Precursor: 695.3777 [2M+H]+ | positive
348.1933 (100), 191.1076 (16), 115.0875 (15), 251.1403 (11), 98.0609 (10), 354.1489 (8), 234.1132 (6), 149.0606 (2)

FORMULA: C18H25N3O4
FRAGMENTS: 348.1933 C18H26N3O4+, 251.1403 C13H19N2O3+, 191.1076 C12H15O2+, 115.0875 C5H11N2O+, 98.0609 C5H8NO+
SMILES: CN1CC(NC(=O)NCC(C)(C)c2ccc3c(c2)OCCO3)CC1=O
INSTRUMENT: Bruker timsTOF Pro 2
COLLISION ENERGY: stepped 20/40/60 eV
CCS: 252.8
